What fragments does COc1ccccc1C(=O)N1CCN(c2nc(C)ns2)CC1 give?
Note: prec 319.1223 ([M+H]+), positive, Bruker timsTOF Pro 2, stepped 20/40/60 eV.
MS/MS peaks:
135.0446 | 1.00 C8H7O2+ / 77.0388 | 0.20 C6H5+ / 319.1220 | 0.06 C15H19N4O2S+ / 92.0258 | 0.06 / 79.0543 | 0.02 C6H7+
